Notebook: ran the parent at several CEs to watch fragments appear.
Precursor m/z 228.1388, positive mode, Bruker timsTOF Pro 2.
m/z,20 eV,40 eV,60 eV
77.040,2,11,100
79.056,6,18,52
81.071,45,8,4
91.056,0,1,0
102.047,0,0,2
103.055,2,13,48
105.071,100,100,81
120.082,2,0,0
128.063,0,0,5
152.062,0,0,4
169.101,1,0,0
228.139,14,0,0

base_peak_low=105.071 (C8H9+); base_peak_high=77.040 (C6H5+)
Precursor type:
[M+H-CH3OH]+
Candidate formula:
C16H21NO2
Connectivity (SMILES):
COCc1cccc(CNC(=O)CC2C=CCC2)c1
